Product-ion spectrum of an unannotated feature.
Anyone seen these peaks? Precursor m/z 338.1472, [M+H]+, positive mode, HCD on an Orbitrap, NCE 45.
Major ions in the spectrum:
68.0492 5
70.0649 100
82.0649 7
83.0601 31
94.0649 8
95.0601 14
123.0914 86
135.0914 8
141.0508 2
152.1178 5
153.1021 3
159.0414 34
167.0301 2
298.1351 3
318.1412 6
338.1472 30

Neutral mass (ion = [M+H]+): 338.1472 - 1.0073 = 337.1399 Da.
Formula: C17H18F3N3O, -0.8 ppm, RDBE 9 (one of 21 candidates at 5 ppm).
Fragment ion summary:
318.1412 C17H18F2N3O+, loss of hydrogen fluoride (FH)
159.0414 C8H6F3+, loss of C9H13N3O
135.0914 C8H11N2+, loss of C9H8F3NO
123.0914 C7H11N2+, loss of C10H8F3NO
95.0601 C5H7N2+, loss of C12H12F3NO
94.0649 C6H8N+, loss of C11H11F3N2O
83.0601 C4H7N2+, loss of C13H12F3NO
82.0649 C5H8N+, loss of C12H11F3N2O
70.0649 C4H8N+, loss of C13H11F3N2O
Rough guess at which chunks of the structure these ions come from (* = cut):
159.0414 *Cc1cccc(C(F)(F)F)c1
135.0914 *CC(C*)Cn1ccnc1C
95.0601 *Cn1ccnc1C
83.0601 *n1ccnc1C
Taken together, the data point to Cc1nccn1CC1CN(C(=O)Cc2cccc(C(F)(F)F)c2)C1 (C17H18F3N3O).
